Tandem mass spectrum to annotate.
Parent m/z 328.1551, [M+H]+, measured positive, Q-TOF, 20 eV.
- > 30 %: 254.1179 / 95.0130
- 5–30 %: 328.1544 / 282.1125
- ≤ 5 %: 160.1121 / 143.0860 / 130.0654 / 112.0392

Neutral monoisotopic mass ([M+H]+): 328.1551 - 1.0073 = 327.1478 Da
The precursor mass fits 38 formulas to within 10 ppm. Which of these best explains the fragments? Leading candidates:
C12H21N7O2S +0.2 ppm, 100%
C19H21NO4 +2.3 ppm, 100%
C14H22ClN5O2 +5.0 ppm, 100%
C17H18FN5O -5.2 ppm, 100%
C13H22N5O3P +5.5 ppm, 100%
Candidate C19H21NO4 preferred (+2.3 ppm, RDBE 10); candidates such as C12H21N7O2S achieve the same coverage only with more heteroatom kinds.
Fragment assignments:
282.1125 C17H16NO3+, loss of ethanol (C2H6O)
254.1179 C16H16NO2+, loss of C3H6O2 (methyl acetate or propionic acid)
95.0130 C5H3O2+, loss of C14H19NO2
Matched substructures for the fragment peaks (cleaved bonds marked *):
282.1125 *C(=O)C(Cc1ccccc1)N(C(=O)c1ccoc1)C1CC1
254.1179 *C(Cc1ccccc1)N(C(=O)c1ccoc1)C1CC1
95.0130 *C(=O)c1ccoc1
Best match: ethyl 2-[N-cyclopropyl-1-(furan-3-yl)formamido]-3-phenylpropanoate (C19H21NO4), SMILES CCOC(=O)C(Cc1ccccc1)N(C(=O)c1ccoc1)C1CC1
Stereoisomers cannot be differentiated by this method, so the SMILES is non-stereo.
